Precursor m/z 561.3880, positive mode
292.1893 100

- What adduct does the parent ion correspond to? [2M+Na]+
- Formula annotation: C15H27NO3
- Precursor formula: C30H54N2NaO6+
- MS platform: Bruker timsTOF Pro 2
- Which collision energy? stepped 20/40/60 eV
- CCS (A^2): 247.4
